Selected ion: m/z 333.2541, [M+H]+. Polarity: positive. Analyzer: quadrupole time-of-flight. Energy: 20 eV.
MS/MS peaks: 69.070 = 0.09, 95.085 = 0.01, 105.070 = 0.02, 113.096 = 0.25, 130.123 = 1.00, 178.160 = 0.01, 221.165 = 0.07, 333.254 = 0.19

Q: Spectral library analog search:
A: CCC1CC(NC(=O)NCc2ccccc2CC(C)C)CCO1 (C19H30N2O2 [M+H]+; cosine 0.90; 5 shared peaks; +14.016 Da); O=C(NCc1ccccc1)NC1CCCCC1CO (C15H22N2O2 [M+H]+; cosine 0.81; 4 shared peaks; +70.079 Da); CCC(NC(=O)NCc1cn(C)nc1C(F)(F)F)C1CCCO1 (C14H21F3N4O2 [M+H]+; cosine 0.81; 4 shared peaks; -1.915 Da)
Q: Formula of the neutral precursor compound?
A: C20H32N2O2
Q: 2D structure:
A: C1(C)CC(NC(=O)NC(Cc2ccccc2)C(C)(C)C)CC(C)O1
Q: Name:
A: 1-(3,3-dimethyl-1-phenylbutan-2-yl)-3-(2,6-dimethyloxan-4-yl)urea
